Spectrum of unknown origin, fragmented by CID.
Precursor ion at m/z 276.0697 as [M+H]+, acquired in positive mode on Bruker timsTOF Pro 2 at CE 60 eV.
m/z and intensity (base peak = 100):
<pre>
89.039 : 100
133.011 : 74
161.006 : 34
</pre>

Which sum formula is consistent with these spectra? C14H13NO3S. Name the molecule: (2R)-1-(1-benzothiophene-2-carbonyl)pyrrolidine-2-carboxylic acid. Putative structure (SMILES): O=C(O)C1CCCN1C(=O)c1cc2ccccc2s1.
